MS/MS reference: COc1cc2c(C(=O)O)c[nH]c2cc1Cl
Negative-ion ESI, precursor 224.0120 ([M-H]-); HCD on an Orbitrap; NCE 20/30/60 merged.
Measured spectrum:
Big peaks, > 30 % | 164.998; 180.021; 208.988
Mid-size peaks, 5–30 % | 224.011
